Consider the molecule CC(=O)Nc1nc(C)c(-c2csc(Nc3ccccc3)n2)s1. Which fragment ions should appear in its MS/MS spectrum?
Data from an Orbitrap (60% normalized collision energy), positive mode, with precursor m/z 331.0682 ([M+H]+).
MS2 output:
>30% | 289.0577 213.0482 154.0432 128.9826 112.0214
5-30% | 247.0358 186.0371 186.0154 171.0046 168.9889 153.9779 153.0354 143.9936 138.0246 137.0168 127.0324 119.0603 113.0167 96.0681 95.0603
